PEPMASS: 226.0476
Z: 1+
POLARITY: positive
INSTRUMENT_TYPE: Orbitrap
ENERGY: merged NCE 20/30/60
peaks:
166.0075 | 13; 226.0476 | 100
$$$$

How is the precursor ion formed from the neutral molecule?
[M+Na]+
Chemical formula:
C11H9NO3
